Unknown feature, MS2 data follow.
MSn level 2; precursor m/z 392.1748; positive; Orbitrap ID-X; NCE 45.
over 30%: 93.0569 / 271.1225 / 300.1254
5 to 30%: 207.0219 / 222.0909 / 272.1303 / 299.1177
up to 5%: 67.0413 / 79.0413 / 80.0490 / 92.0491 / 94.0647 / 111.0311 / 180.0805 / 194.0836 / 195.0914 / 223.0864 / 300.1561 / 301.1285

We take [M+H]+, so the intact neutral weighs 392.1748 - 1.0073 = 391.1675 Da.
For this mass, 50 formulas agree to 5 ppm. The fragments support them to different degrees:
C18H25N5O3S -0.7 ppm, 100%
C16H19F2N9O -1.4 ppm, 100%
C18H22F5N3O -2.0 ppm, 94%
C26H21N3O -2.4 ppm, 99%
C18H23ClFN7 -3.1 ppm, 96%
Coverage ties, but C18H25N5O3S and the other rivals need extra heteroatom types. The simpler C26H21N3O is right (-2.4 ppm; RDBE 18).
Explained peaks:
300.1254 C20H16N2O+, loss of C6H6N
299.1177 C20H15N2O+, loss of C6H7N
272.1303 C19H16N2+, loss of C7H6NO
271.1225 C19H15N2+, loss of C7H7NO
222.0909 C15H12NO+, loss of C11H10N2
93.0569 C6H7N+, loss of C20H15N2O
79.0413 C5H5N+, loss of C21H17N2O
Fragment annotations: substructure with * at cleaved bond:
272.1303 *c1ccccc1C(*)(Cc1ccncc1)Cc1ccncc1
271.1225 *c1ccccc1C(*)(Cc1ccncc1)Cc1ccncc1
Conclusion: Linopirdine, C26H21N3O, O=C1N(c2ccccc2)c2ccccc2C1(Cc1ccncc1)Cc1ccncc1.
